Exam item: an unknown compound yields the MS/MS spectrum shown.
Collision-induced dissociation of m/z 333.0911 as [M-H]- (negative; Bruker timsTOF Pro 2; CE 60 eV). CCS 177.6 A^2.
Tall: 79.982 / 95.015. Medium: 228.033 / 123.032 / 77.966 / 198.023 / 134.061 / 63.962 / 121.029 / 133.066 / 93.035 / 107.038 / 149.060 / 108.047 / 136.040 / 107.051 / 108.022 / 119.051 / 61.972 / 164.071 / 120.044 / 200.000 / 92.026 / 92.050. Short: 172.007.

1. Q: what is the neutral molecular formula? C16H18N2O4S
2. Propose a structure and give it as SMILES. Cc1cnccc1CNS(=O)(=O)c1ccc2c(c1)OCCCO2
